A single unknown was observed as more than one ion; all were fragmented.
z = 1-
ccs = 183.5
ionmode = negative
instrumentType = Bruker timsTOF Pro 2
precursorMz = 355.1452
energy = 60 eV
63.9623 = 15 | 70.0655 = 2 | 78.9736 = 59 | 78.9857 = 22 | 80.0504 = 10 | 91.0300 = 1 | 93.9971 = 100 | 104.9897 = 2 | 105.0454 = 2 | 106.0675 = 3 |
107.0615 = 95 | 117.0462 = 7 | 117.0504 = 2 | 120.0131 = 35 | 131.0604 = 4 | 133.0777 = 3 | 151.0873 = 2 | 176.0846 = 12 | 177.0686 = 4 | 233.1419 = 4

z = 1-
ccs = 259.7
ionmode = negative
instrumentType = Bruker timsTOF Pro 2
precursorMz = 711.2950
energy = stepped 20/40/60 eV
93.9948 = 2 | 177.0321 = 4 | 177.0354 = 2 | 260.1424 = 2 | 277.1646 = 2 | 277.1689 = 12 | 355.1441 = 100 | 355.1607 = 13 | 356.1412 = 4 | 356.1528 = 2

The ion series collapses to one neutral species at 356.1525 from 355.1452 as [M-H]-, 356.1511 from 711.2950 as [2M-H]-.
Formula	C15H24N4O4S
Fragments	from the [2M-H]- precursor, 355.1441 C15H23N4O4S-
Smiles	CC1Cc2c(C(=O)N3CCCN(S(C)(=O)=O)CC3)n[nH]c2C(C)O1
